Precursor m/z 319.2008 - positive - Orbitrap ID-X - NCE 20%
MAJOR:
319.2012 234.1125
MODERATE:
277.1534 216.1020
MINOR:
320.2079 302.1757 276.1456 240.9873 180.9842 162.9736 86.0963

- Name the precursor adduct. [M]+
- Formulas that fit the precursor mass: C16H25N5O2 (+1.6 ppm), C14H30N3O3P (-3.5 ppm), C11H26ClN9 (+4.3 ppm); 6 CHNOPSFCl formulas within 5 ppm
- Molecular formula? C16H25N5O2
- Composition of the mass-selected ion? C16H25N5O2+
- Label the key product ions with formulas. 277.1534 C13H19N5O2+; 234.1125 C11H14N4O2+; 86.0963 C5H12N+
- Which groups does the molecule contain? imidazole; pyrimidine
- Elucidated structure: c1(N2CCCCCC2)nc2c(c(=O)n(C)c(=O)n2C)n1CCC
